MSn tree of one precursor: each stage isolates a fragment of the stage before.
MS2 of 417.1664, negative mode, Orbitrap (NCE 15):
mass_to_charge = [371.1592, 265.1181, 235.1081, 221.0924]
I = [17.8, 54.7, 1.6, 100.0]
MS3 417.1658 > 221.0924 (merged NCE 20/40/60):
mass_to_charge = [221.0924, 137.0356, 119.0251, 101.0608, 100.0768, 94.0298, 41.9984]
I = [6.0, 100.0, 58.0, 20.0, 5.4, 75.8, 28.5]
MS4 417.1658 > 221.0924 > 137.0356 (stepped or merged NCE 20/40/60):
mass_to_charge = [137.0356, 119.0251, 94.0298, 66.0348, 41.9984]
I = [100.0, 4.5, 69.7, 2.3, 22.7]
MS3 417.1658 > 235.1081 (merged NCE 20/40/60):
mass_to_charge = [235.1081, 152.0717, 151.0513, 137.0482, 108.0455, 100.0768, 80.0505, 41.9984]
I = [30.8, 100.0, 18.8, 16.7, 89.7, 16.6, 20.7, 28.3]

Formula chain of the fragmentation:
C21H25N2O7- -(C10H12O4)-> C11H13N2O3-
C21H25N2O7- -(C9H10O4)-> C12H15N2O3-
- What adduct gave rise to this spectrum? [M+HCOO]-
- Based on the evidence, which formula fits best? C20H24N2O5
- Classification: Organoheterocyclic compounds > Pyridines and derivatives > Pyridinecarboxylic acids and derivatives
- Top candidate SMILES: C(=O)(CC(C)C)NCCn1cc(C(=O)O)c(=O)cc1C(O)c1ccccc1
- Title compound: 3-Pyridinecarboxylic acid, 1,4-dihydro-6-(hydroxyphenylmethyl)-1-[2-[(3-methyl-1-oxobutyl)amino]ethyl]-4-oxo-
